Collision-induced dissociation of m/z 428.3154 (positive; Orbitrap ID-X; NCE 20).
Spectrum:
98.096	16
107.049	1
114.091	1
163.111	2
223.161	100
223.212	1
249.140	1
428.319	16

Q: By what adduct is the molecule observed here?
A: [M+H]+
Q: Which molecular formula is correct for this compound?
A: C27H41NO3
